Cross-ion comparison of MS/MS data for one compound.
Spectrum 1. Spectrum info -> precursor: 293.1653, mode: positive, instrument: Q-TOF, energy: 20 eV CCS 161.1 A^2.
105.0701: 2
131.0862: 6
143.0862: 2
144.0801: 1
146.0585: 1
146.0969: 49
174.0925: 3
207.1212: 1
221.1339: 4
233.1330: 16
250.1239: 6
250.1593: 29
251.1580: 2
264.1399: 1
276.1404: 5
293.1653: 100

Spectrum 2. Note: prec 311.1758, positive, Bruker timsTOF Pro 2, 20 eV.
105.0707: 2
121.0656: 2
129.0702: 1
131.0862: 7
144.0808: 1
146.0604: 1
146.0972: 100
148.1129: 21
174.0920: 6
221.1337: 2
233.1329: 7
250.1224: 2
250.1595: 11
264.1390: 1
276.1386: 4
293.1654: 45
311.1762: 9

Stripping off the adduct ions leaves 310.1686 from 293.1653 as [M+H-H2O]+; 310.1685 from 311.1758 as [M+H]+.
formula: C19H22N2O2
fragments: from the [M+H]+ precursor, 293.1654 C19H21N2O+, 174.0920 C11H12NO+, 148.1129 C10H14N+, 146.0972 C10H12N+, 131.0862 C10H11+
smiles: CC1Cc2ccccc2CN1C(=O)NCc1cccc(CO)c1
